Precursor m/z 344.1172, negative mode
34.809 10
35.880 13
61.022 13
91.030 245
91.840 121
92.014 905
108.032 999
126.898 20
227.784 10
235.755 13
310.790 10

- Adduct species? [M-H]-
- What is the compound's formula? C18H20ClN3O2
- Annotated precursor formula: C18H19ClN3O2-
- Resolved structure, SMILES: CC1(Cc2cccc(Cl)c2)CCCN1C(=O)c1ccc(C(N)=O)[nH]1
- Proposed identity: 5-{2-[(3-chlorophenyl)methyl]-2-methylpyrrolidine-1-carbonyl}-1H-pyrrole-2-carboxamide
- MS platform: Bruker timsTOF Pro 2
- CE: 60 eV
- Collision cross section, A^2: 191.1
